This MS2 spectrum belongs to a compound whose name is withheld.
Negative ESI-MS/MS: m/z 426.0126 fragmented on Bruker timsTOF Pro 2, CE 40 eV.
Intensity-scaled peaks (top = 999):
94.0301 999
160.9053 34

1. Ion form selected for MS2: [M+HCOO]-
2. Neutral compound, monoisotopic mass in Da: 381.0147
3. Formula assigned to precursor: C16H17BrN3O4S-
4. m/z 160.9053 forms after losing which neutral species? C12H15N3O4
5. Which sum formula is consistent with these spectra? C15H16BrN3O2S
6. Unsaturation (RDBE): 9
7. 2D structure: O=C(NCc1cc(Br)cs1)N1CCC(Oc2ccncc2)C1
8. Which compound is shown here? (3R)-N-[(4-bromothiophen-2-yl)methyl]-3-(pyridin-4-yloxy)pyrrolidine-1-carboxamide
